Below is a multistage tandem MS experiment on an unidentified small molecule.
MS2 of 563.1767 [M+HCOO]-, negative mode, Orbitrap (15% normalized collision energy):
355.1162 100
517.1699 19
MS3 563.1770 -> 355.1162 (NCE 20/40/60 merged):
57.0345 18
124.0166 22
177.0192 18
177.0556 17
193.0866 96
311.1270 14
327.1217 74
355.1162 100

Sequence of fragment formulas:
C27H31O13- -(C7H12O7)-> C20H19O6-
Based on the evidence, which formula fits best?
C26H30O11
Class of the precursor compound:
Flavonoids / Flavonoid glycosides
Natural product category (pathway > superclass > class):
Shikimates and Phenylpropanoids / Flavonoids
Structure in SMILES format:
CC(C)=CCc1c(OC2OC(CO)C(O)C(O)C2O)cc(O)c2c1OC(c1ccc(O)cc1)C(O)C2=O
State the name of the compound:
Phellamurin
